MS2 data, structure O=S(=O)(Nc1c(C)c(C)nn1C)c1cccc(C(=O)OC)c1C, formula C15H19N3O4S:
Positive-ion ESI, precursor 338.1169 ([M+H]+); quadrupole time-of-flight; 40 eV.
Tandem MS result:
x=83.061, abundance=9
x=97.077, abundance=2, label=C5H9N2+
x=107.061, abundance=2, label=C6H7N2+
x=124.087, abundance=100, label=C6H10N3+
x=125.095, abundance=27
CCS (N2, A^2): 174.7
